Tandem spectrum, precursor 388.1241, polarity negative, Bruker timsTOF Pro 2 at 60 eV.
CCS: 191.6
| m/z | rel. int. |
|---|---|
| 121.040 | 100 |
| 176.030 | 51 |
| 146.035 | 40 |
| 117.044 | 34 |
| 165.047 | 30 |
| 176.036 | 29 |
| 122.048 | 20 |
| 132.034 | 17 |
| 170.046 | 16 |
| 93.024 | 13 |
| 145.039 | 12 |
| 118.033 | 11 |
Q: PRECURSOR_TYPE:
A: [M+HCOO]-
Q: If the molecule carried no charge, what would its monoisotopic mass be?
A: 343.1256
Q: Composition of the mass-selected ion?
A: C15H17F3N5O4-
Q: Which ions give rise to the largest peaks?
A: 165.047 C8H6FN2O-, 146.035 C7H4N3O-, 121.040 C6H5N2O-, 117.044 C7H5N2-
Q: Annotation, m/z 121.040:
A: C6H5N2O-
Q: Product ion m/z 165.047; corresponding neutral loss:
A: C7H11F2N3O3
Q: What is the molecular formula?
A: C14H16F3N5O2
Q: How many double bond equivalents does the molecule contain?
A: 8
Q: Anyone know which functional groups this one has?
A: urea, pyridine, pyrazole, trifluoromethyl
Q: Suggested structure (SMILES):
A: Cn1cc(CNC(=O)NCc2ccnc(OCC(F)(F)F)c2)cn1
